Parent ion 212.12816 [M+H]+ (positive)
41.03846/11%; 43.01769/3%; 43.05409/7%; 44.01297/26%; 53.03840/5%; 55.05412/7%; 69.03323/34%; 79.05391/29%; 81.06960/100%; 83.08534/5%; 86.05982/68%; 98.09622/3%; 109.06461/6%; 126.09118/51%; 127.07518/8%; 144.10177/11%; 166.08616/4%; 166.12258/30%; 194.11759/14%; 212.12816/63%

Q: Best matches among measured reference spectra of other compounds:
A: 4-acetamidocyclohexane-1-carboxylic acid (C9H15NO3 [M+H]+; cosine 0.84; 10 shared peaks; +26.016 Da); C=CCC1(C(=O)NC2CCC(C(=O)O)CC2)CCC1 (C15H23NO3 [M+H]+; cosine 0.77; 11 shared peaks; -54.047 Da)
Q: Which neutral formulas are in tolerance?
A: C11H17NO3 (+0.2 ppm), C9H19F2NS (+1.2 ppm), C6H18ClN5O (+4.2 ppm)
Q: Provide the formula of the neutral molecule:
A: C11H17NO3
Q: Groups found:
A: carboxylic acid, amide
Q: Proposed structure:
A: O=C(O)C1CCC(NC(=O)C2CC2)CC1
Q: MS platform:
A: Orbitrap ID-X, MSn scans merged into one pseudo-MS2
Q: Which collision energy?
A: merged NCE 20/30/40/60
